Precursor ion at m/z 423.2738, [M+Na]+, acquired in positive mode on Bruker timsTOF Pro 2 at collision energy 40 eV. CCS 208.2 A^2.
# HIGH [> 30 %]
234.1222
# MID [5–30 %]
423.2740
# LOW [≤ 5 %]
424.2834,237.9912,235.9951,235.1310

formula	C23H36N4O2
smiles	C1CC(NC(=O)N2CCCCC2c2cccc(C)c2C)CCN1CC(=O)N(C)C
name	N-{1-[(dimethylcarbamoyl)methyl]piperidin-4-yl}-2-(2,3-dimethylphenyl)piperidine-1-carboxamide
